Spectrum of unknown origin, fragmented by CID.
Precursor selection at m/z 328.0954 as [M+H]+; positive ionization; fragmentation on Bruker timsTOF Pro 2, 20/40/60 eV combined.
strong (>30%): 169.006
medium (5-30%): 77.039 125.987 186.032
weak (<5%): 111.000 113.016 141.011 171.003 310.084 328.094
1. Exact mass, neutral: 327.0874
2. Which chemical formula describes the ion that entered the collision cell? C15H19ClNO5+
3. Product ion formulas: 169.006 C8H6ClO2+; 125.987 C6H3ClO+; 77.039 C6H5+
4. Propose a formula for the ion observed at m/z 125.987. C6H3ClO+
5. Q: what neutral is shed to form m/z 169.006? C7H13NO3
6. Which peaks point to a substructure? 77.039 = phenyl
7. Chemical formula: C15H18ClNO5
8. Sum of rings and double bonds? 7
9. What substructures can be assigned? carboxylic acid, amide, methoxy, benzene ring, aryl chloride
10. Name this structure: 2-[4-(2-chloro-4-methoxybenzamido)oxan-4-yl]acetic acid
11. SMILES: COc1ccc(C(=O)NC2(CC(=O)O)CCOCC2)c(Cl)c1
